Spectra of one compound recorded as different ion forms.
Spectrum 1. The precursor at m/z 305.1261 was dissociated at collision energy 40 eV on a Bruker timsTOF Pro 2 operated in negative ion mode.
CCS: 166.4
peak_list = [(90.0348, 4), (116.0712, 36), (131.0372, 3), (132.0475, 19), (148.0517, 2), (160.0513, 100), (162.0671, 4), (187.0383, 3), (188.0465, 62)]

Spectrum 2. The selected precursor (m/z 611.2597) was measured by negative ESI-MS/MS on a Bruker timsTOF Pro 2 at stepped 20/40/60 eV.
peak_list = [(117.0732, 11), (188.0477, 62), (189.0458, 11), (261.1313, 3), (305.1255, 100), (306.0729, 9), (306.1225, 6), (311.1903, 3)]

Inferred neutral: 306.1334 from 305.1261 as [M-H]-, 306.1335 from 611.2597 as [2M-H]-
- Give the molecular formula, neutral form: C14H18N4O4
- Label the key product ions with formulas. from the [M-H]- precursor, 188.0465 C9H6N3O2-; 162.0671 C8H8N3O-; 160.0513 C8H6N3O-; 116.0712 C5H10NO2-
- Identify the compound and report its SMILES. Cc1[nH]c2ccnn2c(=O)c1CC(=O)NC(C(=O)O)C(C)C
